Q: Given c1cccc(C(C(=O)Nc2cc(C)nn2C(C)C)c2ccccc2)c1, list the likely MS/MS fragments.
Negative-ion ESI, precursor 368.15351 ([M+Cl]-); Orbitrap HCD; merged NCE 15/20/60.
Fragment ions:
+++ (above 30% of base peak): 167.08615 [C13H11-]; 332.17668 [C21H22N3O-]; 322.13880
+ (below 5%): 165.07014 [C13H9-]
